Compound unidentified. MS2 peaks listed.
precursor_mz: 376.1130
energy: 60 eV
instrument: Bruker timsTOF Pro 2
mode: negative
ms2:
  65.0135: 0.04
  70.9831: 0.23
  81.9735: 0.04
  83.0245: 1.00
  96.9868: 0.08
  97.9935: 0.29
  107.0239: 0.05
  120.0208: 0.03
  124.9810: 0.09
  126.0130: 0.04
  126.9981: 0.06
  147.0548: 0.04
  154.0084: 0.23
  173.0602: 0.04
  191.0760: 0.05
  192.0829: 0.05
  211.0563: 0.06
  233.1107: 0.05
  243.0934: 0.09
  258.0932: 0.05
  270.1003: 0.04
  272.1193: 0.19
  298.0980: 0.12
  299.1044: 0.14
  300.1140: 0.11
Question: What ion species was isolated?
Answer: [M-H]-
Question: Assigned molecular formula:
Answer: C21H19N3O2S
Question: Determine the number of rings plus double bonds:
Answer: 14
Question: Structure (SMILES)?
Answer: CC(=O)Nc1nc(C(=O)N2CC=C(c3cccc4ccccc34)CC2)cs1
